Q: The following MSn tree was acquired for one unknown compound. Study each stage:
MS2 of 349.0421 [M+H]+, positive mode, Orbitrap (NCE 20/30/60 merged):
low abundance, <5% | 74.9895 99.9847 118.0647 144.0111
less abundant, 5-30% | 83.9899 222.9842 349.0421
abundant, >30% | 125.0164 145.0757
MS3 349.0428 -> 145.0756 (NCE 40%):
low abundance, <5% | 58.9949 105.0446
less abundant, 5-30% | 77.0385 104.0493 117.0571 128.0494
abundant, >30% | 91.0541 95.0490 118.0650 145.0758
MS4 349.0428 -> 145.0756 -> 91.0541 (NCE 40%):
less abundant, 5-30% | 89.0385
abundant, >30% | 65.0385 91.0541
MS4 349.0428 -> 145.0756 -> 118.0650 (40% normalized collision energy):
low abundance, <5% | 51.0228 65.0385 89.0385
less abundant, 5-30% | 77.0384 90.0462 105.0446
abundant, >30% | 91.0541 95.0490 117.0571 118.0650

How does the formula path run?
C14H13N4O3S2+ -(C5H4N2O3S2)-> C9H9N2+ -(C2H2N2)-> C7H7+
C14H13N4O3S2+ -(C5H4N2O3S2)-> C9H9N2+ -(CHN)-> C8H8N+
{"formula": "C14H12N4O3S2", "smiles": "c1ccccc1-n1cc(S(=O)(=O)NC(=O)c2cnc(C)s2)cn1"}
